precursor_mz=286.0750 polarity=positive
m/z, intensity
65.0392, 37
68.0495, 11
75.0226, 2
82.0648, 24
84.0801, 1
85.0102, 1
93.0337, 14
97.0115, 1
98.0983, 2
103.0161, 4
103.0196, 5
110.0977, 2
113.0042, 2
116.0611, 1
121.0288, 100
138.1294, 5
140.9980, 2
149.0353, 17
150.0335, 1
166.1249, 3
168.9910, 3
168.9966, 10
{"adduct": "[M+H]+", "candidate_formulas": "C12H15NO5S (+2.2 ppm), C14H17Cl2NO (-3.5 ppm), C8H14F2N3O4P (-4.5 ppm); 34 CHNOPSFCl formulas within 10 ppm", "formula": "C12H15NO5S", "groups": "carboxylic acid; alcohol; sulfonamide; benzene ring", "smiles": "CCC1(O)CN(S(=O)(=O)c2ccc(C(=O)O)cc2)C1", "instrument": "Bruker timsTOF Pro 2", "collision_energy": "40 eV", "ccs": "162.9"}
